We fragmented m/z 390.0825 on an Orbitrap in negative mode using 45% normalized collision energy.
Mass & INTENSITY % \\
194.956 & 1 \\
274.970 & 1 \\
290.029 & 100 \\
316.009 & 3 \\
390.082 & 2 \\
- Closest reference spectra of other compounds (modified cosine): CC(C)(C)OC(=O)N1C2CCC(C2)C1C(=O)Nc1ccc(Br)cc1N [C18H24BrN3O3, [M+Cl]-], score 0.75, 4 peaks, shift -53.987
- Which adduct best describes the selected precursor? [M-H]-
- What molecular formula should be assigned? C18H22BrN3O2
- Observed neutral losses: C5H8O2 (a Boc group, as isobutene + CO2) to 290.029
- List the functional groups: carbamate, benzene ring, piperidine, pyrrolidine, imidazole, aryl bromide
- Structure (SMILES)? CC(C)(C)OC(=O)N1C2CCC(C2)C1c1nc2ccc(Br)cc2[nH]1
